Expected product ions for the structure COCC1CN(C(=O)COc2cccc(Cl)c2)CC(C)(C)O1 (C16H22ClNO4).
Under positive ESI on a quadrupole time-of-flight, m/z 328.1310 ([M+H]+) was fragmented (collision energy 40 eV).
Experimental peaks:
# Peak m/z,Height,label
141.011,100,C7H6ClO+
84.081,69,C5H10N+
154.087,66,C8H12NO2+
111.000,60,C6H4Cl+
114.092,40,C6H12NO+
113.015,37,C6H6Cl+
186.113,30,C9H16NO3+
71.049,28,C4H7O+
170.118,27,C9H16NO2+
138.091,26,C8H12NO+
128.107,25,C7H14NO+
72.081,25,C4H10N+
77.038,25,C6H5+
127.099,23,C7H13NO+
144.102,23,C7H14NO2+
Ion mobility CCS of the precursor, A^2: 181.0
